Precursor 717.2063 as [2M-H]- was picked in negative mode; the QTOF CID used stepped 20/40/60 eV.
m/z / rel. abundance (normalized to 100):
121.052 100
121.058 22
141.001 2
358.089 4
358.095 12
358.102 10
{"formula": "C16H17N5O3S", "fragments": "121.052 C5H5N4-", "groups": "sulfonamide; benzene ring; pyrrolidine; pyrazole", "smiles": "Cc1cc(-c2noc(C3CCCN3S(=O)(=O)c3ccccc3)n2)n[nH]1"}
